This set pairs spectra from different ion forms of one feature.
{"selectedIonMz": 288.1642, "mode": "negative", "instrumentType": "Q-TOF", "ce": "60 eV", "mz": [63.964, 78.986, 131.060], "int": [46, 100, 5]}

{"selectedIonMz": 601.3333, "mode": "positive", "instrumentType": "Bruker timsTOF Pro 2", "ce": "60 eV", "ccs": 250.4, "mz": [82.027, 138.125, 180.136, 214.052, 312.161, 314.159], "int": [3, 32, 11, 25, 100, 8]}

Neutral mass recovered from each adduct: 289.1715 from 288.1642 as [M-H]-; 289.1720 from 601.3333 as [2M+Na]+.
formula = C14H27NO3S
fragments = from the [2M+Na]+ precursor, 312.161 C14H27NNaO3S+, 214.052 C7H13NNaO3S+, 180.136 C9H19NNaO+, 138.125 C7H17NNa+, 82.027 C2H5NNaO+
smiles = O=C(CS(=O)(=O)C1CCCC1)NC(CC)(CC)CC
